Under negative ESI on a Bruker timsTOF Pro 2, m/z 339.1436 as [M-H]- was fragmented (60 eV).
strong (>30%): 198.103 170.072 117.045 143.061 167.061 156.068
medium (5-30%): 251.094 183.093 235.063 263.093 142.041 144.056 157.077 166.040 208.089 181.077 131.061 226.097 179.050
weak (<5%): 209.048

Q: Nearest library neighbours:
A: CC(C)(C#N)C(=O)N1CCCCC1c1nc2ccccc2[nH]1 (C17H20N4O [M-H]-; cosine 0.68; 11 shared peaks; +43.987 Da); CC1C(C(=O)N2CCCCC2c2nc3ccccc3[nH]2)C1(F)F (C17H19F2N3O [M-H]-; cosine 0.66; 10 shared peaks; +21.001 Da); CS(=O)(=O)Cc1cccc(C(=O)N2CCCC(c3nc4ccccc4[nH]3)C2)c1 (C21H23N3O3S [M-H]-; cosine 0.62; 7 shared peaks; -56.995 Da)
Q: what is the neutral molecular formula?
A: C16H19F3N4O
Q: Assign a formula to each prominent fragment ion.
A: 198.103 C12H12N3-; 170.072 C10H8N3-; 167.061 C11H7N2-; 143.061 C9H7N2-; 117.045 C7H5N2-
Q: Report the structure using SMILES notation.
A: C(N(C)C(=O)N1CCCCC1c1nc2ccccc2[nH]1)C(F)(F)F
